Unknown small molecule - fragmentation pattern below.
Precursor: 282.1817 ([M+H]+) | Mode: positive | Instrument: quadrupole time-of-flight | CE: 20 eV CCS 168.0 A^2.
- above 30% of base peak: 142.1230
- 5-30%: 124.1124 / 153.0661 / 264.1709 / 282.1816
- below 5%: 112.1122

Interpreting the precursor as [M+H]+ gives M = 282.1817 - 1.0073, i.e. 281.1744 Da.
Only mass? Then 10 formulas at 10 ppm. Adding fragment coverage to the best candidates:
C14H23N3O3 +1.7 ppm, 100%
C11H24FN3O4 -2.4 ppm, 72%
C12H28NO4P -4.2 ppm, 72%
C9H24ClN7O +4.8 ppm, 72%
C8H24N7O2P +5.4 ppm, 85%
Of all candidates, C14H23N3O3 explains the product ions best (+1.7 ppm, RDBE 5).
Fragment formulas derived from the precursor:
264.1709 C14H22N3O2+, loss of water (H2O)
153.0661 C7H9N2O2+, loss of C7H15NO
142.1230 C8H16NO+, loss of C6H8N2O2
124.1124 C8H14N+, loss of C6H10N2O3
112.1122 C7H14N+, loss of C7H10N2O3
Putative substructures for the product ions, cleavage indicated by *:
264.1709 *C1(CN(C)CCC(=O)Nc2cc(C)on2)CCCC1
153.0661 *CCC(=O)Nc1cc(C)on1
142.1230 *CN(C)CC1(O)CCCC1
124.1124 *CN(C)CC1(*)CCCC1
We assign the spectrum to 3-{[(1-hydroxycyclopentyl)methyl](methyl)amino}-N-(5-methyl-1,2-oxazol-3-yl)propanamide, formula C14H23N3O3, SMILES Cc1cc(NC(=O)CCN(C)CC2(O)CCCC2)no1.
